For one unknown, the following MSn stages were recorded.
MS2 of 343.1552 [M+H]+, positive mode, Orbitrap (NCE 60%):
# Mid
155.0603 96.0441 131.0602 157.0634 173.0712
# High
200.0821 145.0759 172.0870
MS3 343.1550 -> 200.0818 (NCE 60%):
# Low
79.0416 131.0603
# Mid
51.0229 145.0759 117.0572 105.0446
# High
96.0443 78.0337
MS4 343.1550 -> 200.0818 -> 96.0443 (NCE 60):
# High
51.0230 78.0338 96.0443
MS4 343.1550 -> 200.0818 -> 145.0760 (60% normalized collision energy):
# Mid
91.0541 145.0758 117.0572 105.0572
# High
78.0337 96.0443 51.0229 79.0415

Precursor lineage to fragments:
C21H19N4O+ -(C10H9N)-> C11H10N3O+ -(C2HNO)-> C9H9N2+
1. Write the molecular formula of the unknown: C21H18N4O
2. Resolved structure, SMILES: CCc1c(C(=O)Nc2cccc3ccccc23)cnn1-c1ccccn1
